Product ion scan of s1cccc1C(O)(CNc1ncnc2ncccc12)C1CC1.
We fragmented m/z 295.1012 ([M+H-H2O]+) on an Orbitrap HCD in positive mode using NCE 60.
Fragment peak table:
# abundant (>30%)
115.0538	134.0180
# less abundant (5-30%)
79.0208	97.0102	105.0694	116.0616	120.0550	121.0638	132.0553	147.0660	170.0707	226.0423	251.0640	253.0545
